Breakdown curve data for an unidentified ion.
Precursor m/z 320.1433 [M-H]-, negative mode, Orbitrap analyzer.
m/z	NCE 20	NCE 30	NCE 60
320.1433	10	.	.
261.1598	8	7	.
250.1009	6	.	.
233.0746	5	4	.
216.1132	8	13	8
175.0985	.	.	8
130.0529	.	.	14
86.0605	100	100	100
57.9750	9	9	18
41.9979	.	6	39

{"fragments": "86.0605 C4H8NO-; 57.9750 CNS-; 41.9979 CNO-", "formula": "C16H23N3O2S", "smiles": "CCCC(=O)NC(=S)Nc1ccc(CN2CCOCC2)cc1"}
